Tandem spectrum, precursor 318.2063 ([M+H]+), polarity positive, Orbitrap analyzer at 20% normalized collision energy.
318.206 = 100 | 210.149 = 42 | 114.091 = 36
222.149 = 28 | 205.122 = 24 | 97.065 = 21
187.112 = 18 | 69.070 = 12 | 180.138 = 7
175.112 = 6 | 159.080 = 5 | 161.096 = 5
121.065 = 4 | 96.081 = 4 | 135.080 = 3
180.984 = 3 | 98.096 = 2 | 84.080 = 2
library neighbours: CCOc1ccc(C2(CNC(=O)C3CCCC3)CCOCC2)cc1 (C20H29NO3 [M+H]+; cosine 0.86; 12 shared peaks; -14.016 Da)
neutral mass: 317.1991
candidate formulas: C19H27NO3 (-0.2 ppm), C12H27N7OS (-2.4 ppm), C16H28FNO4 (-3.8 ppm), C12H24FN7O2 (+4.6 ppm); 9 CHNOPSFCl formulas within 5 ppm
formula: C19H27NO3
fragments: 222.149 C13H20NO2+, 210.149 C12H20NO2+, 205.122 C13H17O2+, 187.112 C13H15O+, 180.138 C11H18NO+, 114.091 C6H12NO+, 97.065 C6H9O+, 69.070 C5H9+
smiles: COc1ccccc1C1(CNC(=O)C2CCCC2)CCOCC1
